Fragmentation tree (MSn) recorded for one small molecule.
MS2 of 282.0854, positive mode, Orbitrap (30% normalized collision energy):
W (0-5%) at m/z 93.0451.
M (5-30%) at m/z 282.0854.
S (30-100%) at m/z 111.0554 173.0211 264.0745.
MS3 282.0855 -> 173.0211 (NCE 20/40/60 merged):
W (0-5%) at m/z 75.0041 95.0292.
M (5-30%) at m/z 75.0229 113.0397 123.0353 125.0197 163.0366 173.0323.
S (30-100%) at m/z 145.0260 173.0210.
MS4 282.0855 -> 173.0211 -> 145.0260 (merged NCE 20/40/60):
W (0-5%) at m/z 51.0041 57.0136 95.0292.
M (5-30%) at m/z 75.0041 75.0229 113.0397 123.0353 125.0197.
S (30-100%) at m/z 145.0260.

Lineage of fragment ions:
C13H11F3N3O+ -(C5H7N3)-> C8H4F3O+ -(CO)-> C7H4F3+
How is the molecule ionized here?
[M+H]+
Which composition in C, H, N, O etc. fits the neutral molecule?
C13H10F3N3O
Q: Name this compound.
TFAP
Predicted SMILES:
Nc1ccc(NC(=O)c2ccc(C(F)(F)F)cc2)nc1
